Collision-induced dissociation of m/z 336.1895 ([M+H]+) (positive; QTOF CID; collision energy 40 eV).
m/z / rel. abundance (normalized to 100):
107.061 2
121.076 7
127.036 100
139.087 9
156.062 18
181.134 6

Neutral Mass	335.1809
Formula	C18H23F2N3O
Fragments	156.062 C8H8F2N+, 139.087 C7H11N2O+, 127.036 C7H5F2+
Groups	alcohol; tertiary amine; benzene ring; pyrrolidine; pyrazole; aryl fluoride
Smiles	CC(C)n1cc(C2CN(Cc3cccc(F)c3F)CC2CO)cn1
